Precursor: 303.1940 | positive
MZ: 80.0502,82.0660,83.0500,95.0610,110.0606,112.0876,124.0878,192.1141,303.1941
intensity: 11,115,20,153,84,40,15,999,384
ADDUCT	[M+H]+
FORMULA	C15H22N6O
RDBE	8
SMILES	CCc1nnc(CN2CCC(c3nc(C4CC4)no3)C2)n1C
INSTRUMENT	Bruker timsTOF Pro 2
COLLISION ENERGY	stepped 20/40/60 eV
CCS	172.6
